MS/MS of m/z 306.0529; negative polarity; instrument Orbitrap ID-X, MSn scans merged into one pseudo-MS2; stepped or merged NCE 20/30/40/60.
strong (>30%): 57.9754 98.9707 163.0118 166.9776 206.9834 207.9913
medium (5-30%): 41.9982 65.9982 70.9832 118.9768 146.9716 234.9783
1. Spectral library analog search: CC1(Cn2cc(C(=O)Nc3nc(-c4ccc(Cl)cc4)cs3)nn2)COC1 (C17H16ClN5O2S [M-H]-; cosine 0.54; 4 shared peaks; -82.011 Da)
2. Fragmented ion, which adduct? [M-H]-
3. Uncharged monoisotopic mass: 307.0602
4. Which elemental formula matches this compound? C11H12F3N3O2S
5. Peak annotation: 70.9832 C2HNS-; 57.9754 CNS-; 41.9982 CNO-
6. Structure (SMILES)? O=C(CSc1nc(=O)cc(C(F)(F)F)[nH]1)N1CCCC1
